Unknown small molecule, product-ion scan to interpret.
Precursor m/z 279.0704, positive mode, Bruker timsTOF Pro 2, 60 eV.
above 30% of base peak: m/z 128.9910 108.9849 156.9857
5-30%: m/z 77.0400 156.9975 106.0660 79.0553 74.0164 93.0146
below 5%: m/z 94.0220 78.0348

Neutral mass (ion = [M+H]+): 279.0704 - 1.0073 = 278.0631 Da.
10 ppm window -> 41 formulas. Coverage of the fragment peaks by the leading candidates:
C10H13F2N2O3P -0.2 ppm, 100%
C11H13ClF2N2O2 -0.9 ppm, 100%
C12H11FN4OS -2.3 ppm, 100%
C14H12ClFN2O +3.3 ppm, 100%
C7H9ClF2N8 +8.8 ppm, 100%
No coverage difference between C14H12ClFN2O and C7H9ClF2N8 was observed; formula = C14H12ClFN2O (+3.3 ppm, RDBE 9).
Interpretation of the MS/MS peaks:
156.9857 C7H3ClFO+, loss of C7H10N2
128.9910 C6H3ClF+, loss of C8H10N2O
94.0220 C6H3F+, loss of C8H10ClN2O
93.0146 C6H2F+, loss of C8H11ClN2O
Annotated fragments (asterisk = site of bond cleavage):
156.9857 *C(=O)c1cc(Cl)ccc1F
128.9910 *c1cc(Cl)ccc1F
94.0220 *c1ccc(F)c(*)c1
93.0146 *c1ccc(F)c(*)c1
Pretty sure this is 5-chloro-2-fluoro-N-[(3-methylpyridin-2-yl)methyl]benzamide, C14H12ClFN2O, SMILES Cc1cccnc1CNC(=O)c1cc(Cl)ccc1F.
